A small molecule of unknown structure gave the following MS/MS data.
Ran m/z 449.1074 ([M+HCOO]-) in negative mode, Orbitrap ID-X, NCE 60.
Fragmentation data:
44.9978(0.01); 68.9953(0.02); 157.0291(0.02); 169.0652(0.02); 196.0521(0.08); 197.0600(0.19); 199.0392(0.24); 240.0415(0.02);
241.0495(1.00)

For [M+HCOO]- the neutral molecule weighs 449.1074 - 44.9982 = 404.1092.
Even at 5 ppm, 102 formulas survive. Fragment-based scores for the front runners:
C19H23F3O2S2 +0.1 ppm, 100%
C17H17F5N4S -0.5 ppm, 100%
C19H15F3N4O3 -1.1 ppm, 100%
C20H20O9 -3.8 ppm, 99%
Rather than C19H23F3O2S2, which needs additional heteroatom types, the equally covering C20H20O9 is selected (-3.8 ppm, RDBE 11).
Fragment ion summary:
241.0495 C14H9O4-, loss of C7H12O7
197.0600 C13H9O2-, loss of C8H12O9
196.0521 C13H8O2-, loss of C8H13O9
Portions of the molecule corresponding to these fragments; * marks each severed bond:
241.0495 *Oc1cc(O)cc(-c2cc3ccc(O)cc3o2)c1
NP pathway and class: Shikimates and Phenylpropanoids; Isoflavonoids
Organisms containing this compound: Morus alba, Morus insignis
Solution: MMGP (C20H20O9), SMILES OCC1OC(Oc2cc(O)cc(-c3cc4ccc(O)cc4o3)c2)C(O)C(O)C1O.
